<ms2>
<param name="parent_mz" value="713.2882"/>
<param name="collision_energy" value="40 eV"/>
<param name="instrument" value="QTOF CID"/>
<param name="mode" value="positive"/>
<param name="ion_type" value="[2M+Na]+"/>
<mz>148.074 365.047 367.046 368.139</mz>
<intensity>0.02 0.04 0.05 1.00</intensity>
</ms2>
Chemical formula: C18H20FN3O3
Structure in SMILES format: COC1CC(c2nc(C)no2)N(C(=O)CC=Cc2cccc(F)c2)C1
